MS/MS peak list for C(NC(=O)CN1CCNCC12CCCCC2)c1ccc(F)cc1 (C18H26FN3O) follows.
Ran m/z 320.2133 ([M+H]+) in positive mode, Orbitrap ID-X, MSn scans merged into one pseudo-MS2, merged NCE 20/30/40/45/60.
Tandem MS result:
strong (>30%): 83.0290 109.0446 320.2128
medium (5-30%): 57.0134 72.0441 95.0854 167.1542 209.1084
